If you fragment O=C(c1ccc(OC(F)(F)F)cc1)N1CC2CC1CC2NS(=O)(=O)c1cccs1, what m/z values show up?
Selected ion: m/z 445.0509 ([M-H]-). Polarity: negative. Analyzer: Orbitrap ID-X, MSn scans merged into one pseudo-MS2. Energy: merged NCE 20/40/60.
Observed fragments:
- Big peaks, > 30 %: 82.9960 445.0509 161.9686 77.9655 256.0589
- Mid-size peaks, 5–30 %: 84.9906 41.9983 146.9575 63.9620 204.0272 80.0499 228.0154 187.9837 56.9803
- Small peaks, ≤ 5 %: 66.0348 96.9986 64.9697
